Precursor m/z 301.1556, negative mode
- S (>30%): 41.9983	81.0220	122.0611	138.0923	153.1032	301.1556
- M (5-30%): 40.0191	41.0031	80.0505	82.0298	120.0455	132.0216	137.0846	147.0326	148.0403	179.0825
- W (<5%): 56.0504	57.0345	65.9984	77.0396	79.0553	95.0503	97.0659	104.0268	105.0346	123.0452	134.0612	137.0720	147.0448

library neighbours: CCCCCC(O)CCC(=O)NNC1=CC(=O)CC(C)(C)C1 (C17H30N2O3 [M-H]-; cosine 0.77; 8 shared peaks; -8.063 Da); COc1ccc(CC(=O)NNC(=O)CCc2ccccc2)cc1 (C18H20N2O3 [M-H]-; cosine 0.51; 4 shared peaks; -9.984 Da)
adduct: [M-H]-
formula: C17H22N2O3
fragments: 153.1032 C8H13N2O-; 138.0923 C8H12NO-; 122.0611 C7H8NO-; 81.0220 C4H3NO-; 41.9983 CNO-
diagnostic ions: 41.9983 = cyanate
smiles: COc1ccc(CC(=O)NNC2=CC(=O)CC(C)(C)C2)cc1
name: N'-(5,5-dimethyl-3-oxo-1-cyclohexen-1-yl)-2-(4-methoxyphenyl)acetohydrazide
instrument: Orbitrap ID-X, MSn scans merged into one pseudo-MS2
collision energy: merged NCE 20/40/45/60
